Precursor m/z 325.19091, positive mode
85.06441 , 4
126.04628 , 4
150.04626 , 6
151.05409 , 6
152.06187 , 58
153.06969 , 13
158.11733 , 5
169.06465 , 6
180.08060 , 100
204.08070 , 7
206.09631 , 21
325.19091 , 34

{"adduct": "[M+H]+", "neutral_mass": "324.1838", "formula": "C20H24N2O2", "precursor_ion": "C20H25N2O2+", "rdbe": "10", "groups": "alcohol; secondary amine; benzene ring; indole", "smiles": "OC(CNCC1CCCO1)Cn1c2ccccc2c2ccccc21", "name": "1-(9H-carbazol-9-yl)-3-[(tetrahydro-2-furanylmethyl)amino]-2-propanol", "instrument": "Orbitrap ID-X, MSn scans merged into one pseudo-MS2", "collision_energy": "stepped or merged NCE 20/40/45/60"}
